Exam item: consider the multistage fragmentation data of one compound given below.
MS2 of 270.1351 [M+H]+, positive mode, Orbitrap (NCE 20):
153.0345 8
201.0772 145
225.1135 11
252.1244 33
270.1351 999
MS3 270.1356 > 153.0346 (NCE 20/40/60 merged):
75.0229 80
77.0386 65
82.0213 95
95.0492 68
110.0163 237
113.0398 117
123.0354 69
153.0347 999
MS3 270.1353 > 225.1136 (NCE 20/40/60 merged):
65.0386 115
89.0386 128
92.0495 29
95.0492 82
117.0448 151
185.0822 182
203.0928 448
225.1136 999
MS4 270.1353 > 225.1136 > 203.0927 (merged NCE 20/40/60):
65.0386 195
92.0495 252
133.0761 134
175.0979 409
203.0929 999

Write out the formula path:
C14H16N5O+ -(CH3NO)-> C13H13N4+
Which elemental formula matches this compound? C14H15N5O. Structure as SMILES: Cc1nc(NC(=O)C(C)(C)C#N)nn1-c1ccccc1.
